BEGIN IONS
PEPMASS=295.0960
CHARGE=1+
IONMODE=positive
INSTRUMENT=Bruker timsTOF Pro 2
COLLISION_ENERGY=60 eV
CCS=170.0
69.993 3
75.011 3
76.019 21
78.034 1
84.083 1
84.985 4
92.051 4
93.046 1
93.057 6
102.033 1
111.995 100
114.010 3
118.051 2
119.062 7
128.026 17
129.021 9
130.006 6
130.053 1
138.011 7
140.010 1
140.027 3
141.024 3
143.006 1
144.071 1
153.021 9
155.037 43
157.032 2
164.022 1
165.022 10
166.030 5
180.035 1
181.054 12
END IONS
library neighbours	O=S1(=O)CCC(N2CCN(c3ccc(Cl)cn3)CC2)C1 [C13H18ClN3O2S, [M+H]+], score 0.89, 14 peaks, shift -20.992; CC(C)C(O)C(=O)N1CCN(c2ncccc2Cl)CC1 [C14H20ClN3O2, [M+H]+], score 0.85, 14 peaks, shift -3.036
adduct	[M+H-NH3]+
formula	C13H18ClN5O2
smiles	NC(=O)NC(=O)CCN1CCN(c2cc(Cl)ccn2)CC1
